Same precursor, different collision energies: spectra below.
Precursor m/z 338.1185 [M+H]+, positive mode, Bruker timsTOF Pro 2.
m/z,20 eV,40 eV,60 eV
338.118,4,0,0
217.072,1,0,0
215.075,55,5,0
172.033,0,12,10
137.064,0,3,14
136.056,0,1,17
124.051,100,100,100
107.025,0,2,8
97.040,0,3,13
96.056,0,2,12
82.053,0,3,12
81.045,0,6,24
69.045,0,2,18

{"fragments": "215.075 C10H13ClFN2+; 172.033 C8H8ClFN+; 137.064 C8H8FN+; 136.056 C8H7FN+; 124.051 C5H6N3O+; 97.040 C4H5N2O+; 82.053 C4H6N2+; 69.045 C3H5N2+", "formula": "C15H17ClFN5O", "smiles": "Cn1cc(NC(=O)N2CCN(c3ccc(F)cc3Cl)CC2)cn1", "name": "4-(2-chloro-4-fluorophenyl)-N-(1-methyl-1H-pyrazol-4-yl)piperazine-1-carboxamide"}
